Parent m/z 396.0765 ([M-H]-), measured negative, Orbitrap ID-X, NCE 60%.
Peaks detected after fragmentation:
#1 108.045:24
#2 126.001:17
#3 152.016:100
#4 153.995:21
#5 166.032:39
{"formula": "C17H19NO8S", "precursor_ion": "C17H18NO8S-", "smiles": "Cc1oc(=O)oc1COC(=O)C1=C(C2CCCO2)SC2C(C(C)O)C(=O)N12"}
